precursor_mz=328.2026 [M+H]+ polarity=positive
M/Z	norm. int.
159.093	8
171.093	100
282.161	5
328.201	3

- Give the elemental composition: C19H25N3O2
- Parent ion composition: C19H26N3O2+
- Main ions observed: 282.161 C17H20N3O+, 171.093 C11H11N2+, 159.093 C10H11N2+
- Substructures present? amide; benzene ring; pyrazole
- Propose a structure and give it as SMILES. CCOC1CC(CC(=O)NCc2ccc(-n3cccn3)cc2C)C1
- Instrument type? Bruker timsTOF Pro 2
- Energy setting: 20 eV
- CCS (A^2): 170.7
